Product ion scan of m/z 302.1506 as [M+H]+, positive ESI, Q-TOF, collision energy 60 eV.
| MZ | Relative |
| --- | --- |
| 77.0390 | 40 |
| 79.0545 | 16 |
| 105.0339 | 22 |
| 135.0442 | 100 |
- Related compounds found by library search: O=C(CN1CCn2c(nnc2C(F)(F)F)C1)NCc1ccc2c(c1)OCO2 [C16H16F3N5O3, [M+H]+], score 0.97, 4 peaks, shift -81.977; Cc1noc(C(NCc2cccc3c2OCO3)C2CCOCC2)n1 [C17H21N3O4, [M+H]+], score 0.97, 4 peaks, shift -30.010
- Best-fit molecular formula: C16H19N3O3
- What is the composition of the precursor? C16H20N3O3+
- Interpreted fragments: 135.0442 C8H7O2+, 105.0339 C7H5O+, 79.0545 C6H7+, 77.0390 C6H5+
- Diagnostic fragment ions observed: 77.0390 = phenyl
- Structural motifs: methoxy, tertiary amine, benzene ring, pyrrolidine, imidazole
- Please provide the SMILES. C1(OC)CC(c2ncc[nH]2)N(Cc2cccc3c2OCO3)C1
